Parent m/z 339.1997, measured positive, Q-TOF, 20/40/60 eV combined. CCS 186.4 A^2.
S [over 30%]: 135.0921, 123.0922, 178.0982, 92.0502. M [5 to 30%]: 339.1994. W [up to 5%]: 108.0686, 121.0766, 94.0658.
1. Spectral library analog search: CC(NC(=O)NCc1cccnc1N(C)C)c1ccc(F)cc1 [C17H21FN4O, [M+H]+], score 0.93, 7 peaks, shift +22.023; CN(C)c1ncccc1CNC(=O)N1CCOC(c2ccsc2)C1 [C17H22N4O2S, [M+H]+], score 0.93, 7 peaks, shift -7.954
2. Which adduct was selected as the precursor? [M+H]+
3. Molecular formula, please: C17H24F2N4O
4. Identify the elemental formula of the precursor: C17H25F2N4O+
5. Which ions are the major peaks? 178.0982 C9H12N3O+; 135.0921 C8H11N2+; 123.0922 C7H11N2+
6. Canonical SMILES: CN(C)c1ncccc1CNC(=O)NC1CCC2(CC1)CC2(F)F
